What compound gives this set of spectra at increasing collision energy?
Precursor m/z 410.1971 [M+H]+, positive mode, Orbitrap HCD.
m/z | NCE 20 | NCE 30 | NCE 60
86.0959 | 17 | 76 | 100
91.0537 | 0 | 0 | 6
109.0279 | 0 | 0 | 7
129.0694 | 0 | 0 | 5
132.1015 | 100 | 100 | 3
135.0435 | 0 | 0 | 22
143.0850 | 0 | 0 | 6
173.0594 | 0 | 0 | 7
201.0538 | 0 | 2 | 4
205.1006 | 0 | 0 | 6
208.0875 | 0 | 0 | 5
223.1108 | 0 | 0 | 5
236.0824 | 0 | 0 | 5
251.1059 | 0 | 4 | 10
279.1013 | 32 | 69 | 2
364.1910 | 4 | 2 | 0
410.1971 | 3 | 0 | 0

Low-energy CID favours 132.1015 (C6H14NO2+), whereas high-energy CID favours 86.0959 (C5H12N+).
Neutral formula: C24H27NO5
Translate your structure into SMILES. Cc1c(Cc2ccccc2)c(=O)oc2c(CNC(CC(C)C)C(=O)O)c(O)ccc12
What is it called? EiM07-17296
